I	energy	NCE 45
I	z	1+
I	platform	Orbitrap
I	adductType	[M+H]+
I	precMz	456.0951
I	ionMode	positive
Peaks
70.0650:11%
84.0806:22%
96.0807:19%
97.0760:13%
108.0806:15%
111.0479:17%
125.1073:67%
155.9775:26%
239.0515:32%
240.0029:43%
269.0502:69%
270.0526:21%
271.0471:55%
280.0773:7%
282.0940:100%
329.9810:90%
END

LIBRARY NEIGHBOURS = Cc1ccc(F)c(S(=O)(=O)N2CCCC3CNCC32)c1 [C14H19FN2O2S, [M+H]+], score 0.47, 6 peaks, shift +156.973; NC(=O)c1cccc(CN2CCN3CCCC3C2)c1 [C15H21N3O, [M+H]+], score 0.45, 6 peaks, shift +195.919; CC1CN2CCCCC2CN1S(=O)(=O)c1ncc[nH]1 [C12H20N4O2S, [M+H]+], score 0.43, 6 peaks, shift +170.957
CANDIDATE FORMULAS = C20H20ClF2N3O3S (-0.8 ppm), C23H13N5O6 (+2.7 ppm), C22H22N3O2PS2 (-2.8 ppm), C11H19ClF4N7O4P (+3.8 ppm), C15H24Cl2FN7S2 (-3.8 ppm); 164 CHNOPSFCl formulas within 5 ppm
FORMULA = C20H20ClF2N3O3S
DIAGNOSTIC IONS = 70.0650 = pyrrolinium (proline/pyrrolidine immonium)
CLASS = Sulfanilides
SMILES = O=C(c1cc(S(=O)(=O)Nc2ccccc2F)c(F)cc1Cl)N1CCN2CCCC2C1
